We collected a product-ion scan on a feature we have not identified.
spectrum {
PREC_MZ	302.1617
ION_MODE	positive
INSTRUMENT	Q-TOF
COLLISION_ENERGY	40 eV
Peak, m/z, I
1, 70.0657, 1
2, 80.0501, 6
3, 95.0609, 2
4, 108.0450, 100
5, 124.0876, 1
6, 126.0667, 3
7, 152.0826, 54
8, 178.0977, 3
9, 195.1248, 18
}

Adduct [M+H]+ -> M = 302.1617 - 1.0073 = 301.1544 Da
Within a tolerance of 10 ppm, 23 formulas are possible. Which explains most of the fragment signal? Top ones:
C15H19N5O2 +1.8 ppm, 100%
C12H20FN5O3 -2.0 ppm, 100%
C13H24N3O3P -3.7 ppm, 100%
C10H20ClN9 +4.7 ppm, 100%
C13H18F3N5 +9.9 ppm, 100%
In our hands C15H19N5O2 and C10H20ClN9 covered the product ions equally; we went with C15H19N5O2 (+1.8 ppm, RDBE 9).
The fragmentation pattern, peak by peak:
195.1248 C9H15N4O+, loss of C6H5NO
178.0977 C9H12N3O+, loss of C6H8N2O
152.0826 C7H10N3O+, loss of C8H10N2O
108.0450 C6H6NO+, loss of C9H14N4O
80.0501 C5H6N+, loss of C10H14N4O2
Best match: 4-methoxy-2-[4-(4-methyl-1H-pyrrole-3-carbonyl)piperazin-1-yl]pyrimidine (C15H19N5O2), SMILES COc1ccnc(N2CCN(C(=O)c3c[nH]cc3C)CC2)n1
Some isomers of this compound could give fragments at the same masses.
